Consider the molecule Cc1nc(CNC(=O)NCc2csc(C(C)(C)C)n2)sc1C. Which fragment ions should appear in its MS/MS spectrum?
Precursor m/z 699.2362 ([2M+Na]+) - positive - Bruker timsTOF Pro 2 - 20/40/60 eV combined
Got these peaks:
* 165.0462 | 0.050 (C6H10N2NaS+)
* 191.0260 | 0.028 (C7H8N2NaOS+)
* 193.0773 | 0.122 (C8H14N2NaS+)
* 361.1127 | 1.000 (C15H22N4NaOS2+)
Collision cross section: 260.1
